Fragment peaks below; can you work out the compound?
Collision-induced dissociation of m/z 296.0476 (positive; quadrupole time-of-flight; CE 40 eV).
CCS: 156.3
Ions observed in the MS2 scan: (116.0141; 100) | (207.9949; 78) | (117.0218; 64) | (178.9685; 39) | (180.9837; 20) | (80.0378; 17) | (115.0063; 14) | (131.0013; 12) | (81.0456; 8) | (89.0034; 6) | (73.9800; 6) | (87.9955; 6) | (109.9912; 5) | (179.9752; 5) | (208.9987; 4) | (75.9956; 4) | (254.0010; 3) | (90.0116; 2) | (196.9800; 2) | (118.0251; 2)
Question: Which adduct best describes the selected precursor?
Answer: [M+H]+
Question: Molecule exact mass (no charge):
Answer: 295.0394
Question: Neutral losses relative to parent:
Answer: C4H8O2 (C4H8O2) to 207.9949
Question: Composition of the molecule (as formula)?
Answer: C9H14ClN3O4S
Question: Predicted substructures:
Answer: carboxylic acid; sulfonamide; pyrazole; aryl chloride
Question: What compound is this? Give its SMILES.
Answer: CC(C)N(CC(=O)O)S(=O)(=O)c1c(Cl)cnn1C
Question: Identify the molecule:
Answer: 2-[N-(propan-2-yl)-4-chloro-1-methyl-1H-pyrazole-5-sulfonamido]acetic acid
